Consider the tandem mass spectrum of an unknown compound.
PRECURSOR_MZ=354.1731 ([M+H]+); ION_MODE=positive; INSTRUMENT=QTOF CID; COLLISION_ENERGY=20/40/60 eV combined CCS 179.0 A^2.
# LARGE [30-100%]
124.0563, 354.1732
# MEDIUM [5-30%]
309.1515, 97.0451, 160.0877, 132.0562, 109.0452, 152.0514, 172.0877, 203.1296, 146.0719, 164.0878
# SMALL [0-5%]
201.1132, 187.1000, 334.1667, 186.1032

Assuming [M+H]+, what neutral mass results? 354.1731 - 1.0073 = 353.1658 Da.
Accurate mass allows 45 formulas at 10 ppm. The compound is C19H20FN5O (+1.8 ppm, 12 rings plus double bonds).
Taking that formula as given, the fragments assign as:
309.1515 C18H18FN4+, loss of formamide (or NH3 + CO) (CH3NO)
203.1296 C11H15N4+, loss of C8H6FNO
201.1132 C11H13N4+, loss of C8H8FNO
164.0878 C10H11FN+, loss of C9H10N4O
152.0514 C8H7FNO+, loss of C11H14N4
132.0562 C7H6N3+, loss of C12H15FN2O
124.0563 C7H7FN+, loss of C12H14N4O
109.0452 C7H6F+, loss of C12H15N5O; fluorobenzyl
97.0451 C6H6F+, loss of C13H15N5O
Substructure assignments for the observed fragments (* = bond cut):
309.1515 *C(c1ccc(F)cc1)N1CCCN(c2ncccc2C#N)CC1
203.1296 *N1CCCN(c2ncccc2C#N)CC1
201.1132 *N1CCCN(c2ncccc2C#N)CC1
152.0514 *C(C(N)=O)c1ccc(F)cc1
Best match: 2-[4-(3-cyanopyridin-2-yl)-1,4-diazepan-1-yl]-2-(4-fluorophenyl)acetamide (C19H20FN5O), SMILES N#Cc1cccnc1N1CCCN(C(C(N)=O)c2ccc(F)cc2)CC1
